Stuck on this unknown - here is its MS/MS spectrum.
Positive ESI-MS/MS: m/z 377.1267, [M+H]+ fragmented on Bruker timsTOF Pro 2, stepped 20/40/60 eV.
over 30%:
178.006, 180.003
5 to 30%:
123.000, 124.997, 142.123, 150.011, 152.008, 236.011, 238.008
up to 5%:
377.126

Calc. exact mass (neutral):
376.1190
Proposed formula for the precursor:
C19H22ClN2O4+
Molecular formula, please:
C19H21ClN2O4
Detected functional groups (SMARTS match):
ester; amide; benzene ring; indole; morpholine; aryl chloride
Canonical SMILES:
O=C(OCC(=O)N1CCOC2CCCCC21)c1cc2cc(Cl)ccc2[nH]1
